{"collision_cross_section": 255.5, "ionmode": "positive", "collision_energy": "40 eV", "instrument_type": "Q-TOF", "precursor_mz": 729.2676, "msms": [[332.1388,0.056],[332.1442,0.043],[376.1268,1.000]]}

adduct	[2M+Na]+
formula	C19H19N3O4
